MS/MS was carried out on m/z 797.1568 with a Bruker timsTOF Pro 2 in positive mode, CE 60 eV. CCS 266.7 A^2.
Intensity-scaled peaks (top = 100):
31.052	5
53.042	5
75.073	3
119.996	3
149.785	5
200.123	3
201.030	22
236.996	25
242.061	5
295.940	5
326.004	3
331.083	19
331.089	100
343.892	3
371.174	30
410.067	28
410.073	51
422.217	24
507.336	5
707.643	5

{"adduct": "[2M+Na]+", "formula": "C16H19ClFN3O3S", "rdbe": "8", "groups": "aniline nitrogen; sulfonamide; benzene ring; aryl fluoride; aryl chloride", "smiles": "CS(=O)(=O)N(Cc1noc(C2CCCCC2)n1)c1ccc(Cl)cc1F"}
